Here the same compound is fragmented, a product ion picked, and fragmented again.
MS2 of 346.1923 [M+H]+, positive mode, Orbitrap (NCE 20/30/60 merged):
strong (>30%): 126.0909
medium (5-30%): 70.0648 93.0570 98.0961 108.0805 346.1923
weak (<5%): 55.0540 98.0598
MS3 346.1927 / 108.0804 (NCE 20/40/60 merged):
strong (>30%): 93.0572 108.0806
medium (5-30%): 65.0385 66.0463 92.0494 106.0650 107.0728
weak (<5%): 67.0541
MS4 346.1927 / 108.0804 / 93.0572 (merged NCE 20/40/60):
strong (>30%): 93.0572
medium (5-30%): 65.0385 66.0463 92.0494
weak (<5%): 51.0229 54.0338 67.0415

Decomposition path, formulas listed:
C19H25FN3O2+, minus C12H15FN2O2 gives C7H10N+, minus CH3 gives C6H7N+
- Formula: C19H24FN3O2
- Translate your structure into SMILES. CN1CCC(C(=O)N2CCCC(c3nc4ccc(F)cc4o3)C2)CC1
